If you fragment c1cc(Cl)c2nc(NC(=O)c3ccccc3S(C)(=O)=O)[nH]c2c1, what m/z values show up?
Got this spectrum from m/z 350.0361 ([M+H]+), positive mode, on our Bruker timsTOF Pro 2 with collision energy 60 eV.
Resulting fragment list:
mz,intensity,formula
80.026,28,
81.034,45,
91.054,23,
92.026,24,
104.026,67,
109.029,25,
151.993,49,
183.012,100,C8H7O3S+
CCS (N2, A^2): 169.4
